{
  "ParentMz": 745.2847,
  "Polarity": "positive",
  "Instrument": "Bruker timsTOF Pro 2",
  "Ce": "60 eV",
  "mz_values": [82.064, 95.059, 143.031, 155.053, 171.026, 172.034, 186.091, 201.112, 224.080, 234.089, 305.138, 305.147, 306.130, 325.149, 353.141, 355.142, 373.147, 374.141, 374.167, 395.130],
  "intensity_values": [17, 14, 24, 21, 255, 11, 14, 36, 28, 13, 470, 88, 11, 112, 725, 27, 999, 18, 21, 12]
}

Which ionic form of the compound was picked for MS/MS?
[2M+H]+
Uncharged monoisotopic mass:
372.1398
Formula:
C19H18F2N4O2
Calculated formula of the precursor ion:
C38H37F4N8O4+
Proposed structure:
O=C(c1cccc(OC(F)F)c1)N1CCC(c2nnc3ccccn23)CC1
